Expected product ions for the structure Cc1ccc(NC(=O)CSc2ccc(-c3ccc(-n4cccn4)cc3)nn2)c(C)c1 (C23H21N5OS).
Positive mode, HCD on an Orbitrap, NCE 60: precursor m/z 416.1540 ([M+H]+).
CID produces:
134.0959 6
178.0774 5
181.0755 8
196.0864 5
199.0319 25
205.0756 5
206.0703 6
207.0786 54
208.0862 6
212.0524 5
213.0476 5
221.0818 8
223.0974 5
233.0817 11
234.0895 29
235.0971 10
238.0430 15
239.0616 17
240.0582 11
267.0691 100
